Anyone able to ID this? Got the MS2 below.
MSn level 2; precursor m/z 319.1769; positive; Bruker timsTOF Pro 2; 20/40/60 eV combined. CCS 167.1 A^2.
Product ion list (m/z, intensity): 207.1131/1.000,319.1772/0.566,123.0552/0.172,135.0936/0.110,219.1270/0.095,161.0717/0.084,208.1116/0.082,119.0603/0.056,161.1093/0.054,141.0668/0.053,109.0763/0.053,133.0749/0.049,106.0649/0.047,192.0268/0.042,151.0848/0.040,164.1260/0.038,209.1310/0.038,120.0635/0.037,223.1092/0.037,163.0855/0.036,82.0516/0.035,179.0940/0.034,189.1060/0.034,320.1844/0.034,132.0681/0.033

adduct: [M+H]+
formula: C16H22N4O3
smiles: Cn1cc(C2OCCCC2C(=O)N2CC(=O)N(C3CC3)C2)cn1
